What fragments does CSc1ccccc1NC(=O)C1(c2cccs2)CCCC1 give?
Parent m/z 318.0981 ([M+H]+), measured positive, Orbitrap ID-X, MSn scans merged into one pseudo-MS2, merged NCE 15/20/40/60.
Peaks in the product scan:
44.979/11, 53.039/18, 67.054/21, 79.054/4, 93.057/3, 97.011/100, 110.018/2, 151.058/63.
